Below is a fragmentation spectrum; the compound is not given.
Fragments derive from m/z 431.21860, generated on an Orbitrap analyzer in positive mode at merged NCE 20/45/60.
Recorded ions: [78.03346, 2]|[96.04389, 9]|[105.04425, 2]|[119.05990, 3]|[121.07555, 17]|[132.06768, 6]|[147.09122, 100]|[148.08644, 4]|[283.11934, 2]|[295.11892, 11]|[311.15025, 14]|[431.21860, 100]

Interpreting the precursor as [M+H]+ gives M = 431.21860 - 1.0073, i.e. 430.2113 Da.
Elemental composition C24H26N6O2 (-0.9 ppm, RDBE 15), picked from 65 formulas within 5 ppm.
Fragment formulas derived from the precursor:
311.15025 C17H19N4O2+, loss of C7H8N2
295.11892 C16H15N4O2+, loss of C8H12N2
148.08644 C8H10N3+, loss of C16H17N3O2
147.09122 C9H11N2+, loss of C15H16N4O2
132.06768 C8H8N2+, loss of C16H19N4O2
121.07555 C7H9N2+, loss of C17H18N4O2
Our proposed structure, c1cccnc1N1CCN(c2cc(C)nc3cc(-c4ccc(OC)c(OC)c4)nn23)CC1, matches the formula C24H26N6O2.
